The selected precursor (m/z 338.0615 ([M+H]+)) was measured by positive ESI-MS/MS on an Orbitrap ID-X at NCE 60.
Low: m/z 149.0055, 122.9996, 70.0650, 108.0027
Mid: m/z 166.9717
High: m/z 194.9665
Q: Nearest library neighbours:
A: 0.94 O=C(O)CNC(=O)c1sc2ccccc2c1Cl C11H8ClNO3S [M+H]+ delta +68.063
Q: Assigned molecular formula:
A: C16H16ClNO3S
Q: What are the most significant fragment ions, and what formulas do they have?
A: 194.9665 C9H4ClOS+; 166.9717 C8H4ClS+
Q: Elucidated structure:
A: CCOC(=O)C1CCCN1C(=O)c1sc2ccccc2c1Cl
